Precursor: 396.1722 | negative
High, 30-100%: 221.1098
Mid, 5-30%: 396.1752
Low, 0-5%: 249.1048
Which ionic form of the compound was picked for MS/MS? [M-H]-. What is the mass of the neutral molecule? 397.1802. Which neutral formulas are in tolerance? C14H25F6N3O3 (-1.3 ppm), C17H24F5N3O2 (+1.5 ppm), C22H24FN3O3 (-1.7 ppm), C15H29F5NO3P (-2.6 ppm), C19H25F2N3O4 (-4.6 ppm); 43 CHNOPSFCl formulas within 5 ppm. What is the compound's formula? C22H24FN3O3. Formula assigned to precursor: C22H23FN3O3-. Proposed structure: c1cccc2c1C(C(=O)N1CCC(NC(=O)c3ccc(F)cc3)CC1)NCCO2. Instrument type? Orbitrap ID-X. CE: 30% (normalized).
